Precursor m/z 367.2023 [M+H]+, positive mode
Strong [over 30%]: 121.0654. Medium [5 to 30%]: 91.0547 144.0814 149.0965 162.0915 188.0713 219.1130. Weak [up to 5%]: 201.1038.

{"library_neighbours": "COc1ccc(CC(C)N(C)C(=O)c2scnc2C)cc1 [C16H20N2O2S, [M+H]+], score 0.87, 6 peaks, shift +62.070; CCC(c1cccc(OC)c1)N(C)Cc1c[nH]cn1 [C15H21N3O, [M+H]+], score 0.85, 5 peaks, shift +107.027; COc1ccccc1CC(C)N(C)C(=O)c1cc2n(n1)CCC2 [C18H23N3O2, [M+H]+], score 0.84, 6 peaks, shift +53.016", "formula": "C22H26N2O3", "fragments": "188.0713 C11H10NO2+; 149.0965 C10H13O+; 121.0654 C8H9O+", "smiles": "CCC(c1cccc(OC)c1)N(C)C(=O)c1ccc2c(c1)CCCC(=O)N2", "name": "N-[1-(3-methoxyphenyl)propyl]-N-methyl-2-oxo-2,3,4,5-tetrahydro-1H-1-benzazepine-7-carboxamide", "instrument": "Bruker timsTOF Pro 2", "collision_energy": "40 eV", "ccs": "196.2"}
